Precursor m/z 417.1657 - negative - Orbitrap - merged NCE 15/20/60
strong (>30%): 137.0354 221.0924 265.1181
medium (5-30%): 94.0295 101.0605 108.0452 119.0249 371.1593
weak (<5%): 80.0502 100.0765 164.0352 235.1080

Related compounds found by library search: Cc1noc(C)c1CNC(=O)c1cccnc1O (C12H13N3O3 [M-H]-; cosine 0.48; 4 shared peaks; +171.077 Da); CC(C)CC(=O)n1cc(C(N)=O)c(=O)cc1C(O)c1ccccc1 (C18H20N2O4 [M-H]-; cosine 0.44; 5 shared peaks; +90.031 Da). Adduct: [M+HCOO]-. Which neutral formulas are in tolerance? C17H28ClF3O3 (-1.1 ppm), C20H24N2O5 (-2.8 ppm), C13H29N2O8P (+3.6 ppm); 39 CHNOPSFCl formulas within 5 ppm. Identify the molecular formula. C20H24N2O5. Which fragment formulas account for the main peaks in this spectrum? 371.1593 C20H23N2O5-, 265.1181 C13H17N2O4-, 235.1080 C12H15N2O3-, 221.0924 C11H13N2O3-, 108.0452 C6H6NO-, 94.0295 C5H4NO-. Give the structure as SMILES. CC(C)CC(=O)NCCn1cc(C(=O)O)c(=O)cc1C(O)c1ccccc1. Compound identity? 3-Pyridinecarboxylic acid, 1,4-dihydro-6-(hydroxyphenylmethyl)-1-[2-[(3-methyl-1-oxobutyl)amino]ethyl]-4-oxo-.
